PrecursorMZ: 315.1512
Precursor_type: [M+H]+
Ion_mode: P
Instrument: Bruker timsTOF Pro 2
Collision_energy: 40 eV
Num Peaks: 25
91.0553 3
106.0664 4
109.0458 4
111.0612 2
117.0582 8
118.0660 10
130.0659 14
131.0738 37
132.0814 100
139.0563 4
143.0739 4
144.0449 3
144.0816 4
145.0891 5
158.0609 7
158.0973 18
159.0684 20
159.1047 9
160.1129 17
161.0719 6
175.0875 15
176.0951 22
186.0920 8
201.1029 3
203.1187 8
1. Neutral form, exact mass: 314.1431
2. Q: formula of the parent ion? C18H20FN2O2+
3. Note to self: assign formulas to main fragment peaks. 159.1047 C11H13N+, 159.0684 C10H9NO+, 145.0891 C10H11N+, 144.0449 C9H6NO+, 139.0563 C8H8FO+, 109.0458 C7H6F+
4. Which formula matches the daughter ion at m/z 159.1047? C11H13N+
5. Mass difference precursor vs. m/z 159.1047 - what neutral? C7H7FNO2
6. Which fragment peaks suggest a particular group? 109.0458 = fluorobenzyl
7. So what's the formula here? C18H19FN2O2
8. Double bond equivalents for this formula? 10
9. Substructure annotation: amide, aniline nitrogen, benzene ring, aryl fluoride
10. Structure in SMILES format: NC(=O)c1cccc2c1CCCN2CCOc1cccc(F)c1
11. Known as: 1-[2-(3-fluorophenoxy)ethyl]-1,2,3,4-tetrahydroquinoline-5-carboxamide
